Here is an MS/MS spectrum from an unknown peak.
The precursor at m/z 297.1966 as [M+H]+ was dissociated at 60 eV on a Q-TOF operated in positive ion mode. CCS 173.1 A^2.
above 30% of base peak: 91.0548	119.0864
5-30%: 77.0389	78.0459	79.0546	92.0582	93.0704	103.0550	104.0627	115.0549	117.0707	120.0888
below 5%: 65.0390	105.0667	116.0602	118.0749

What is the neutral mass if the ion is [M+H]+? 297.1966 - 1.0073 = 296.1893 Da.
Formula: C19H24N2O, +1.6 ppm, RDBE 9 (one of 16 candidates at 10 ppm).
My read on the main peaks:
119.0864 C9H11+, loss of C10H14N2O
117.0707 C9H9+, loss of C10H16N2O
115.0549 C9H7+, loss of C10H18N2O
104.0627 C8H8+, loss of C11H17N2O
103.0550 C8H7+, loss of C11H18N2O
93.0704 C7H9+, loss of C12H16N2O
91.0548 C7H7+, loss of C12H18N2O; benzyl/tropylium
79.0546 C6H7+, loss of C13H18N2O
77.0389 C6H5+, loss of C13H20N2O; phenyl
Assign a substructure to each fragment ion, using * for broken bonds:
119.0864 *Cc1c(C)cccc1C
117.0707 *Cc1c(C)cccc1C
104.0627 *c1c(C)cccc1C
103.0550 *c1c(C)cccc1C
Formula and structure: C19H24N2O; CC(=O)Nc1ccc(CCNCc2c(C)cccc2C)cc1
